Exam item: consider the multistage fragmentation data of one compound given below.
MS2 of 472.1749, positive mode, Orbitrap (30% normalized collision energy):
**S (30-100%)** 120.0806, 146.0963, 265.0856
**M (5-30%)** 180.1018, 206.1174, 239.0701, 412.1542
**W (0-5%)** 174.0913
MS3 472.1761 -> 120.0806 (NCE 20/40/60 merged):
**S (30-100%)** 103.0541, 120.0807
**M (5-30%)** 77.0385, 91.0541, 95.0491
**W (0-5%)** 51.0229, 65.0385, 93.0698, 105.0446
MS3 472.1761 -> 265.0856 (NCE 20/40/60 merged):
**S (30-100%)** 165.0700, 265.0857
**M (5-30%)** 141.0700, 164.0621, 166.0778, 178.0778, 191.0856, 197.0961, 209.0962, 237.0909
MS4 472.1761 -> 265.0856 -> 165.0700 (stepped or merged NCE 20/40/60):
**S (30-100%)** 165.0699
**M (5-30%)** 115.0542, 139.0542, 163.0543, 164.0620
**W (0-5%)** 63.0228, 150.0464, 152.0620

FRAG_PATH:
C28H26NO6+ -(C20H16O6)-> C8H10N+
C28H26NO6+ -(C11H13NO3)-> C17H13O3+
1. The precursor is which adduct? [M+H]+
2. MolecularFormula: C28H25NO6
3. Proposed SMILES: COC(=O)C(Cc1ccccc1)NC(=O)C(C)Oc1ccc2c(-c3ccccc3)cc(=O)oc2c1
4. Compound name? EiM07-19709
